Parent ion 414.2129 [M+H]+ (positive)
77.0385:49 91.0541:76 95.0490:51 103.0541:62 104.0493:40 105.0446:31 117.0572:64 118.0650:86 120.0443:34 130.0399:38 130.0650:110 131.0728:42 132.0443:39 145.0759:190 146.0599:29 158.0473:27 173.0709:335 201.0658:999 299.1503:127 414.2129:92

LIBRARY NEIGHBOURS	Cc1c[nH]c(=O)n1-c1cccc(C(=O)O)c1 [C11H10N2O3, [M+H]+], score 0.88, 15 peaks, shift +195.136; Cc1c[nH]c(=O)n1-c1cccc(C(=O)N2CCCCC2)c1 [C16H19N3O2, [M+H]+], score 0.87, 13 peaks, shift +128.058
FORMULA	C21H27N5O4
DIAGNOSTIC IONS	77.0385 = phenyl
GROUPS	amide; tertiary amine; benzene ring; piperazine; morpholine; imidazole
NAME	5-methyl-1-(4-{4-[2-(morpholin-4-yl)-2-oxoethyl]piperazine-1-carbonyl}phenyl)-2,3-dihydro-1H-imidazol-2-one
SMILES	c1cc(C(=O)N2CCN(CC(=O)N3CCOCC3)CC2)ccc1-n1c(C)c[nH]c1=O
INSTRUMENT	Orbitrap ID-X, MSn scans merged into one pseudo-MS2
COLLISION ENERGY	stepped or merged NCE 20/30/40/60
